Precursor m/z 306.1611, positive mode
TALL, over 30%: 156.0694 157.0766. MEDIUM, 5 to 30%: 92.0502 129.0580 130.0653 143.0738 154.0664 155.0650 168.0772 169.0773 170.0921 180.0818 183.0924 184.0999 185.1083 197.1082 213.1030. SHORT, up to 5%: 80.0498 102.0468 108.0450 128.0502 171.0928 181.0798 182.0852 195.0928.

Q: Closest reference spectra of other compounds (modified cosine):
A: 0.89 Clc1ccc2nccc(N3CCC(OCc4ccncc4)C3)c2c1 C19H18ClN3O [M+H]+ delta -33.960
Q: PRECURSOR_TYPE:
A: [M+H]+
Q: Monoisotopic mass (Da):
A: 305.1528
Q: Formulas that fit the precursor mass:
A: C16H20FN3O2 (-0.4 ppm), C19H19N3O (+3.3 ppm), C11H23N5O3S (+5.4 ppm), C14H25FNO3P (-5.8 ppm), C12H16FN9 (+8.4 ppm); 21 CHNOPSFCl formulas within 10 ppm
Q: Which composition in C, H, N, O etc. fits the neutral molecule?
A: C19H19N3O
Q: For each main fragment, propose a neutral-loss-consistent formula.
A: 213.1030 C13H13N2O+, 197.1082 C13H13N2+, 169.0773 C11H9N2+, 157.0766 C10H9N2+, 156.0694 C10H8N2+, 143.0738 C10H9N+, 130.0653 C9H8N+, 129.0580 C9H7N+
Q: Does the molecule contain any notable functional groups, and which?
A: benzene ring; pyridine; pyrrolidine
Q: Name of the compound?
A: 4-{3-[(pyridin-4-yl)methoxy]pyrrolidin-1-yl}quinoline
Q: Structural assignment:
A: c1ccc2c(N3CCC(OCc4ccncc4)C3)ccnc2c1
Q: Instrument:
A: Bruker timsTOF Pro 2
Q: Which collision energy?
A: 60 eV
Q: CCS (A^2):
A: 165.3
